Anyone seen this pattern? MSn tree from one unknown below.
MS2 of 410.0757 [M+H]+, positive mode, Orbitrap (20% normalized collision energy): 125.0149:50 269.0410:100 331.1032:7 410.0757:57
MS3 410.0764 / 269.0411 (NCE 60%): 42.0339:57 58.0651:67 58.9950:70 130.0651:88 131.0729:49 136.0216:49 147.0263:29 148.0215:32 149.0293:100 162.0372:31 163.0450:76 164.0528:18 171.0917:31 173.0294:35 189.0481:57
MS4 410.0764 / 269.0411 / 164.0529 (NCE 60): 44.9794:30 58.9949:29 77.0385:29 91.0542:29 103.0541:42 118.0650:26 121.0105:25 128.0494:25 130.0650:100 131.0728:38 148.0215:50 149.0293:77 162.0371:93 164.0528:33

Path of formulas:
C18H21ClN3O2S2+, minus C7H8ClN gives C11H13N2O2S2+
Determine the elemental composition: C18H20ClN3O2S2
So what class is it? Benzene and substituted derivatives / Halobenzenes
Annotated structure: Cc1[nH]nc(-c2c(C)sc(C)c2S(=O)(=O)NCc2ccc(Cl)cc2)c1C
Common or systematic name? N-[(4-CHLOROPHENYL)METHYL]-4-(3,4-DIMETHYL-1H-PYRAZOL-5-YL)-2,5-DIMETHYLTHIOPHENE-3-SULFONAMIDE
